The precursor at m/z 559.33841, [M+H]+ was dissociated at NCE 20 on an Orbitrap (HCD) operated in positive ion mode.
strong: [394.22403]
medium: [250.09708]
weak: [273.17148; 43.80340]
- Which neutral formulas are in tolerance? C32H42N6O3 (-1.3 ppm), C21H44F6N6O4 (-3.0 ppm), C23H51ClN6O5S (-3.4 ppm); 108 CHNOPSFCl formulas within 5 ppm
- MolecularFormula: C32H42N6O3
- Tentative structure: Cc1ccc(CCCO)c(NCc2ccc3nc(NCCCN4CCOCC4)n(Cc4nc(C)ccc4O)c3c2)c1
